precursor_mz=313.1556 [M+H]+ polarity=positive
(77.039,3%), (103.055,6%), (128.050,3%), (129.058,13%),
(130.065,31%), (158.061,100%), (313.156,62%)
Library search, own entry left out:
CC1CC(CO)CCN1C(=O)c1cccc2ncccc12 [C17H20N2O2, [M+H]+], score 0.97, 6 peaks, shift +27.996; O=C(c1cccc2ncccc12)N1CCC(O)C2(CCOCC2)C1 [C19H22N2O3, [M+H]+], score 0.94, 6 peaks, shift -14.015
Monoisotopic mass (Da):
312.1474
Formula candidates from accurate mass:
C8H21FN8O2S (-2.9 ppm), C18H20N2O3 (+3.0 ppm), C15H24ClF3O (+5.0 ppm), C11H17FN8O2 (+7.9 ppm), C15H21F5O (-9.4 ppm); 36 CHNOPSFCl formulas within 10 ppm
Based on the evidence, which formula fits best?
C18H20N2O3
Precursor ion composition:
C18H21N2O3+
Diagnostic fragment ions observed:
77.039 = phenyl
Structure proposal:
CCOC(=O)C1CCN(C(=O)c2cccc3ncccc23)CC1
MS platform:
Bruker timsTOF Pro 2
CE:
stepped 20/40/60 eV
CCS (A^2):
179.8
